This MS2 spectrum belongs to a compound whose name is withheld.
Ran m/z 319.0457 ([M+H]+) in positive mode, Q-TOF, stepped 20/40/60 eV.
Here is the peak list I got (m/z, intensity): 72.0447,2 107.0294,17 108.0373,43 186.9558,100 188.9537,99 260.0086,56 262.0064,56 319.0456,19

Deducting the [M+H]+ adduct from the precursor gives 319.0457 - 1.0073 = 318.0384 Da.
Elemental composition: C12H16BrFN2O2, +1.6 ppm, RDBE 5.
Product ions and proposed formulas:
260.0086 C10H12BrFNO+, loss of C2H5NO
186.9558 C7H5BrF+, loss of C5H12N2O2
108.0373 C7H5F+, loss of C5H12BrN2O2
107.0294 C7H4F+, loss of C5H13BrN2O2
The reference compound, CNC(=O)CN(CCO)Cc1cc(Br)ccc1F, has the formula C12H16BrFN2O2.
